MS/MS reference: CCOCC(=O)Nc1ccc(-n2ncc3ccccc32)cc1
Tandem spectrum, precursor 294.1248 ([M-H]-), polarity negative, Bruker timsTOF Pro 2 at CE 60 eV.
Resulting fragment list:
102.0348 <100> C7H4N-
117.0449 <11> C7H5N2-
131.0697 <3>
132.0560 <2>
133.0388 <3>
141.0431 <7>
146.0490 <3>
190.0969 <2>
191.0608 <6> C13H7N2-
207.0814 <3>
208.0878 <8> C13H10N3-
208.1032 <2>
216.0542 <3> C14H6N3-
248.0801 <6> C15H10N3O-
Collision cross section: 178.5
